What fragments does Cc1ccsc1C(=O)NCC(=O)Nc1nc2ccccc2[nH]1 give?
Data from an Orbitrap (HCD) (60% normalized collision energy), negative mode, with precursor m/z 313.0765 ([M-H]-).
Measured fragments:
180.0114|67 [C8H6NO2S-]
136.0218|154 [C7H6NS-]
132.0559|999 [C7H6N3-]
120.9984|48 [C6H3NS-]
109.0110|36 [C6H5S-]
97.0111|41 [C5H5S-]
